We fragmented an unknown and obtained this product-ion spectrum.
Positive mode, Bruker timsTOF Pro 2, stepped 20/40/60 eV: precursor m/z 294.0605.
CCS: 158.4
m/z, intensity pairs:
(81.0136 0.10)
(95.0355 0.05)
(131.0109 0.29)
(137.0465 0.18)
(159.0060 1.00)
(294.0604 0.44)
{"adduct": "[M+H]+", "precursor_ion": "C12H7F3N5O+", "formula": "C12H6F3N5O", "groups": "amide; benzene ring; pyrimidine; aryl fluoride", "smiles": "O=C(Nc1ccnc2ncnn12)c1c(F)cc(F)cc1F", "name": "2,4,6-trifluoro-N-{[1,2,4]triazolo[1,5-a]pyrimidin-7-yl}benzamide"}
